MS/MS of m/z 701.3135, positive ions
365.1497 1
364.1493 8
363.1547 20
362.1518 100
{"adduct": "[2M+Na]+", "formula": "C16H25N3O3S", "instrument": "Bruker timsTOF Pro 2", "collision_energy": "40 eV", "ccs": "255.2"}
